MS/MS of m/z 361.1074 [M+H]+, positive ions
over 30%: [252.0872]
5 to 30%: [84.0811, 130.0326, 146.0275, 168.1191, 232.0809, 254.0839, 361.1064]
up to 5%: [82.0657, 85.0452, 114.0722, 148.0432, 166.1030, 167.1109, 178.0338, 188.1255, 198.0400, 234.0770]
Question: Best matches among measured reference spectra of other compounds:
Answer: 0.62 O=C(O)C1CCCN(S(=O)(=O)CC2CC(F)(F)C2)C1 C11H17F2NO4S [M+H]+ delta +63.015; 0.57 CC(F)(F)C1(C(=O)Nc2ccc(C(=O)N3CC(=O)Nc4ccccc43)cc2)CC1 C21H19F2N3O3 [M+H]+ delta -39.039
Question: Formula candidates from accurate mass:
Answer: C13H26FO4PS2 (+2.0 ppm), C17H17ClN4O3 (+3.3 ppm), C12H22F2N2O4S2 (+3.4 ppm), C13H21ClF3N2O2P (+5.5 ppm), C15H21O8P (+7.6 ppm); 119 CHNOPSFCl formulas within 10 ppm
Question: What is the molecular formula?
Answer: C12H22F2N2O4S2
Question: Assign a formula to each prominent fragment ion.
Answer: 252.0872 C10H16F2NO2S+; 178.0338 C6H9FNO2S+; 146.0275 C5H8NO2S+; 130.0326 C5H8NOS+; 85.0452 C5H6F+; 84.0811 C5H10N+
Question: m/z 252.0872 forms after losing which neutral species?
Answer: C2H7NO2S
Question: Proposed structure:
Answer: CN(C)S(=O)(=O)C1CCCN(S(=O)(=O)CC2CC(F)(F)C2)C1
Question: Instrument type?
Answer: Bruker timsTOF Pro 2
Question: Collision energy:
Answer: 20 eV
Question: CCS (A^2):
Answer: 173.6
